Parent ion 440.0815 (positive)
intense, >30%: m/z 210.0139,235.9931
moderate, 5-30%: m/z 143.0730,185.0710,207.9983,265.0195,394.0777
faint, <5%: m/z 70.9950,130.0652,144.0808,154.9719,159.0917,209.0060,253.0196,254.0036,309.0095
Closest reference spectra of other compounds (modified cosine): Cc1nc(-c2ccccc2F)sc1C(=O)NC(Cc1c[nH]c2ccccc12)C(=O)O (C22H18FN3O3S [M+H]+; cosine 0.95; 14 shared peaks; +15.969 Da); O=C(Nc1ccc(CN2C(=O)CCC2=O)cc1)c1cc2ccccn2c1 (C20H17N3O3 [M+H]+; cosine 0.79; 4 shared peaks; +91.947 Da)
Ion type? [M+H]+
Formulas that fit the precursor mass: C22H21Cl2F2NS (+0.5 ppm), C12H24ClFN3O7PS (-0.7 ppm), C21H15FN3O5P (+2.0 ppm), C19H19Cl2F4NO2 (+3.0 ppm), C22H18ClN3O3S (-3.5 ppm); 145 CHNOPSFCl formulas within 5 ppm
From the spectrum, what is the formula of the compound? C22H18ClN3O3S
PRECURSOR_FORMULA: C22H19ClN3O3S+
Q: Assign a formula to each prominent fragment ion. 394.0777 C21H17ClN3OS+; 265.0195 C12H10ClN2OS+; 235.9931 C11H7ClNOS+; 210.0139 C10H9ClNS+; 207.9983 C10H7ClNS+; 185.0710 C11H9N2O+; 159.0917 C10H11N2+; 143.0730 C10H9N+
Which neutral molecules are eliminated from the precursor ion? CH2O2 (formic acid (or H2O + CO)) to 394.0777
How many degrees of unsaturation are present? 15
Substructure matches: carboxylic acid; amide; benzene ring; indole; thiazole; aryl chloride
Top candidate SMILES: Cc1nc(-c2ccccc2Cl)sc1C(=O)NC(Cc1c[nH]c2ccccc12)C(=O)O
MS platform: Orbitrap ID-X
Energy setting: NCE 45%
